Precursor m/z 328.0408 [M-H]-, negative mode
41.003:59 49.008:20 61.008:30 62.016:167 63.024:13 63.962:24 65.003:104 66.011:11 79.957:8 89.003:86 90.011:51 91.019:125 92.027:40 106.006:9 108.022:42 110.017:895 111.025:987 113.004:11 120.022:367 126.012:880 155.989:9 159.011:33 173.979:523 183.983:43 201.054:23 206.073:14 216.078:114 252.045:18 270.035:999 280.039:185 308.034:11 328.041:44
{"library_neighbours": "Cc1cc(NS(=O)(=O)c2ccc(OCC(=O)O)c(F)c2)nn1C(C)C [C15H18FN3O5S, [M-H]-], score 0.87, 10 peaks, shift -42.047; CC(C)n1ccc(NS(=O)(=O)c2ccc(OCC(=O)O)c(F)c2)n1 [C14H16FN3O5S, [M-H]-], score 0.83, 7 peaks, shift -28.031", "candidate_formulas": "C12H12FN3O5S (-0.3 ppm), C13H8FN7OS (-4.3 ppm), C13H13FNO6P (+4.9 ppm); 44 CHNOPSFCl formulas within 5 ppm", "formula": "C12H12FN3O5S", "fragments": "280.039 C11H10N3O4S-, 270.035 C10H9FN3O3S-, 173.979 C6H3FO3S-, 111.025 C6H4FO-, 110.017 C6H3FO-", "smiles": "Cn1ccc(NS(=O)(=O)c2ccc(OCC(=O)O)c(F)c2)n1", "name": "2-{2-fluoro-4-[(1-methyl-1H-pyrazol-3-yl)sulfamoyl]phenoxy}acetic acid", "instrument": "Orbitrap ID-X, MSn scans merged into one pseudo-MS2", "collision_energy": "merged NCE 15/20/40/60"}
